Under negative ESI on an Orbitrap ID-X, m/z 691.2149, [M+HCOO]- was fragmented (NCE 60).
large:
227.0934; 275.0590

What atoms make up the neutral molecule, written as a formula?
C30H39ClN6O4S2
What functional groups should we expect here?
primary amine; sulfonamide; benzene ring; pyrimidine; aryl chloride
In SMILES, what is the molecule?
CNc1nccc(CN(C2CCC(N)CC2)S(=O)(=O)c2ccc(S(=O)(=O)N(Cc3ccc(Cl)cc3)C3CCCC3)cc2)n1
Common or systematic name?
Deltasonamide 2
